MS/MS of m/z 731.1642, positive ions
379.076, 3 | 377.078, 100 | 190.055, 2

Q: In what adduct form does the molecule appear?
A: [2M+Na]+
Q: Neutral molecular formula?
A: C16H19FN2O2S2
Q: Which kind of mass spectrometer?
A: Bruker timsTOF Pro 2
Q: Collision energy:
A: 20/40/60 eV combined
Q: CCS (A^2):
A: 257.6
